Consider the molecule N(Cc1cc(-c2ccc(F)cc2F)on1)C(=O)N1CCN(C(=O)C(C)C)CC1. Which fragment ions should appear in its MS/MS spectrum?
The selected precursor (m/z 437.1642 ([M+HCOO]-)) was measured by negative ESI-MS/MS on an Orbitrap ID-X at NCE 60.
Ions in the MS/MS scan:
44.9977: 100
65.9980: 57 C3NO-
113.0203: 5
138.0154: 6
160.0198: 24
180.0260: 11
